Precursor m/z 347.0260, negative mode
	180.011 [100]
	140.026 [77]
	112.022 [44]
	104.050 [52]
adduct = [M-H]-
candidate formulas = C16H13ClN2O3S (-0.8 ppm), C14H9FN4O4S (+1.2 ppm), C17H8F4N2S (-3.3 ppm), C13H14ClFN2O4S (-4.0 ppm); 68 CHNOPSFCl formulas within 5 ppm
formula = C16H13ClN2O3S
smiles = n1(C)c(=O)c(C(=O)Nc2ccc(C)cc2Cl)c(O)c2sccc21
instrument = Orbitrap ID-X
collision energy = NCE 60
